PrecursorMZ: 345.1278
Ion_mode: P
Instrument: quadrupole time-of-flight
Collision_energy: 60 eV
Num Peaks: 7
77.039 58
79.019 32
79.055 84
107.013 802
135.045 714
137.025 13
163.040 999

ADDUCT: [M+H]+
NEUTRAL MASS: 344.1195
PRECURSOR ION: C18H21N2O3S+
FRAGMENTS: 163.040 C9H7O3+, 135.045 C8H7O2+, 107.013 C6H3O2+, 79.055 C6H7+, 79.019 C5H3O+, 77.039 C6H5+
DIAGNOSTIC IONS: 77.039 = phenyl
FORMULA: C18H20N2O3S
RDBE: 10
GROUPS: amide; benzene ring; piperidine; thiazole
SMILES: Cc1csc(C2CCCCN2C(=O)c2ccc3c(c2)OCCO3)n1
